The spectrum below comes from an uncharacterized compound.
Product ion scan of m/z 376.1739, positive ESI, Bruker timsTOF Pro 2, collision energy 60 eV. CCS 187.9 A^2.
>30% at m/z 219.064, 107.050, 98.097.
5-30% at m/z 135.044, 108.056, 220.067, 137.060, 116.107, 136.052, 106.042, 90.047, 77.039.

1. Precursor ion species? [M+H]+
2. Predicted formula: C18H24F3NO4
3. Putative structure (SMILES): COc1cc(CCC(=O)N2CC(C)OC(C)C2)ccc1OCC(F)(F)F
